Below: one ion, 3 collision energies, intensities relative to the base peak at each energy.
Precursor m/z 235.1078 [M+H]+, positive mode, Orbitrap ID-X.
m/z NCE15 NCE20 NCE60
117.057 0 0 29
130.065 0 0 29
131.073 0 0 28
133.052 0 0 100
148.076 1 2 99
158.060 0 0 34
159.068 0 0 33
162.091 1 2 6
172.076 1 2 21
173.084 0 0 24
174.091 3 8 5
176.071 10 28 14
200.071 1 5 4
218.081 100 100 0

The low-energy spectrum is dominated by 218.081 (C12H12NO3+), the high-energy spectrum by 133.052 (C8H7NO+).
1. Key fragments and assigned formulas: 218.081 C12H12NO3+; 176.071 C10H10NO2+; 173.084 C11H11NO+; 172.076 C11H10NO+; 159.068 C10H9NO+; 158.060 C10H8NO+; 148.076 C9H10NO+; 133.052 C8H7NO+
2. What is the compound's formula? C12H14N2O3
3. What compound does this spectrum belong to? 5-Methoxy-dl-tryptophan
4. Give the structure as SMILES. COc1ccc2[nH]cc(CC(N)C(=O)O)c2c1
